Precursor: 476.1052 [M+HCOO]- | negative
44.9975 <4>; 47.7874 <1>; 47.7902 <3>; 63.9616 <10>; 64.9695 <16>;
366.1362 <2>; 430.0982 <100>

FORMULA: C21H22ClN3O3S
CLASS: Benzenoids > Benzene and substituted derivatives > Sulfanilides
SMILES: O=C(NCCc1c[nH]c2ccccc12)c1ccc(Cl)c(N2CCCCS2(=O)=O)c1
INSTRUMENT: Orbitrap ID-X
COLLISION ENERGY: 20% (normalized)
